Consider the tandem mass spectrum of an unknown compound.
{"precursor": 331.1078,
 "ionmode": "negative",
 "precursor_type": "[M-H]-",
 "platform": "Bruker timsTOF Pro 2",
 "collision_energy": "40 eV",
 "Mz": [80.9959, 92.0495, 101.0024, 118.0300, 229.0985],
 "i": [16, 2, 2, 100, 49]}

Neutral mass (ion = [M-H]-): 331.1078 + 1.0073 = 332.1151 Da.
The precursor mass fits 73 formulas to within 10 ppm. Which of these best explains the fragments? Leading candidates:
C15H16F4N2O2 +0.9 ppm, 100%
C8H16F4N8S -1.2 ppm, 100%
C20H16N2O3 -3.1 ppm, 91%
C10H17ClF4N6 +3.4 ppm, 100%
C18H15F3N2O +4.3 ppm, 100%
Tied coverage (C15H16F4N2O2 / C8H16F4N8S). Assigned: C15H16F4N2O2 | +0.9 ppm | RDBE 7
Observed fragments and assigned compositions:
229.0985 C13H13N2O2-, loss of C2H2F4
118.0300 C7H4NO-, loss of C8H11F4NO
80.9959 C2F3-, loss of C13H15FN2O2
Fragment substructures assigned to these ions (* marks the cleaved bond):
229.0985 *C(=O)Nc1ccc(C(=O)NC2CCCC2)cc1
Solution: N-cyclopentyl-4-(2,3,3,3-tetrafluoropropanamido)benzamide (C15H16F4N2O2), SMILES O=C(NC1CCCC1)c1ccc(NC(=O)C(F)C(F)(F)F)cc1.
